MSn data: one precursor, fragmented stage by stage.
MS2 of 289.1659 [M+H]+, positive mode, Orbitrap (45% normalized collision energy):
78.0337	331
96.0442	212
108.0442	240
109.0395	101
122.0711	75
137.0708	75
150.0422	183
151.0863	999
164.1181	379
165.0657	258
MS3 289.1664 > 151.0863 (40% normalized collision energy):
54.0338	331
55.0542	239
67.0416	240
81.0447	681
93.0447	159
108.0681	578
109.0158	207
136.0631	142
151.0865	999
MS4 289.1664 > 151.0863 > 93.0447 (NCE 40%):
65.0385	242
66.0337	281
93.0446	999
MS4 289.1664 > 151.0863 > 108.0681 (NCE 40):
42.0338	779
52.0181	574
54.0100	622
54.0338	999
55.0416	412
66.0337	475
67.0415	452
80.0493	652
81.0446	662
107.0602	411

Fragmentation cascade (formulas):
C15H21N4O2+ -(C7H10N2O)-> C8H11N2O+ -(C3H6O)-> C5H5N2+
C15H21N4O2+ -(C7H10N2O)-> C8H11N2O+ -(C2H3O)-> C6H8N2+
Question: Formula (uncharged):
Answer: C15H20N4O2
Question: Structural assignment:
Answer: COc1cccnc1N(C)C(=O)c1cc(C(C)C)nn1C
